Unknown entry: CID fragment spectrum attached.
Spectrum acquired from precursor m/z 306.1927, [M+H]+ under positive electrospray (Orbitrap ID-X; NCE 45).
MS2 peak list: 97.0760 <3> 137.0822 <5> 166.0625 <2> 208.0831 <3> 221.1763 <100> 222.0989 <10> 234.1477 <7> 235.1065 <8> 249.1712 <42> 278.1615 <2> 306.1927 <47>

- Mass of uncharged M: 305.1852
- Precursor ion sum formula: C15H24N5O2+
- What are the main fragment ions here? 235.1065 C10H13N5O2+; 222.0989 C9H12N5O2+; 208.0831 C8H10N5O2+; 137.0822 C6H9N4+
- Any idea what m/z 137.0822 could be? C6H9N4+
- If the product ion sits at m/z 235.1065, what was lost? C5H11
- State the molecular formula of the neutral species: C15H23N5O2
- From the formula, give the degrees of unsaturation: 7
- Which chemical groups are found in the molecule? imidazole, pyrimidine
- Any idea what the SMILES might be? CCCCCN1CCCn2c1nc1c2c(=O)n(C)c(=O)n1C
